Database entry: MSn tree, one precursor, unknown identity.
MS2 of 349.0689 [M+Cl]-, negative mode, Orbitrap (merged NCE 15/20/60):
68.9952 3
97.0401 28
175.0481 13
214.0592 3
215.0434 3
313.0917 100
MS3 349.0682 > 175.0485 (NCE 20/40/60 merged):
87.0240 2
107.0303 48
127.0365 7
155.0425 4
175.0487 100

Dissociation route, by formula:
C13H13ClF3N4O2- -(C6H7ClN2O2)-> C7H6F3N2-
Neutral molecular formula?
C13H13F3N4O2
Translate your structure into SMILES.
FC(F)(F)c1cc(C2CC2)n(CC(=O)Nc2cc(C)on2)n1
Which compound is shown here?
2-[5-cyclopropyl-3-(trifluoromethyl)-1H-pyrazol-1-yl]-N-(5-methyl-3-isoxazolyl)acetamide
